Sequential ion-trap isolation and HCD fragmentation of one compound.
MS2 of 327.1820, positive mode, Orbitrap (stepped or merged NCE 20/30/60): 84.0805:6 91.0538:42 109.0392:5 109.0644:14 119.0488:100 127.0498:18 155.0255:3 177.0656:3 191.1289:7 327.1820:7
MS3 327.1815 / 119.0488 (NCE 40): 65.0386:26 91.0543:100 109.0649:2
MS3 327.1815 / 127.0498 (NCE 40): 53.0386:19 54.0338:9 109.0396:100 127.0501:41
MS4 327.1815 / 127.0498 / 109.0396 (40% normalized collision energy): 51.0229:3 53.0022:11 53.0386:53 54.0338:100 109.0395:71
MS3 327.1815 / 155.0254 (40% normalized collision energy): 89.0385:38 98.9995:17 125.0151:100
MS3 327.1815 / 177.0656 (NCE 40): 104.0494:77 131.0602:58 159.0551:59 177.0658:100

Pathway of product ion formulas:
C18H23N4O2+, minus C10H16N4O gives C8H7O+
In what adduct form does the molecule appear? [M+H]+
State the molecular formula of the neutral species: C18H22N4O2
Which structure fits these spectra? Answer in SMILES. Cc1cc(C(=O)N2CCC(NC(=O)c3ccccc3C)CC2)n[nH]1
